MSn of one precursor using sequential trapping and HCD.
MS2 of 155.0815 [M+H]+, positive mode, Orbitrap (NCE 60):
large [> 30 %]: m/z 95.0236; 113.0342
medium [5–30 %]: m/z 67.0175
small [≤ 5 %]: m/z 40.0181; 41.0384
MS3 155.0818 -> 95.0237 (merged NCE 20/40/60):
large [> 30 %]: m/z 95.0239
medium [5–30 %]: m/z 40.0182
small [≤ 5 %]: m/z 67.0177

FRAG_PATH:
C7H11N2O2+ -(C3H8O)-> C4H3N2O+
1. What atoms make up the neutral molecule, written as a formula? C7H10N2O2
2. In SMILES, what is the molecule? CC(C)n1nccc1C(=O)O
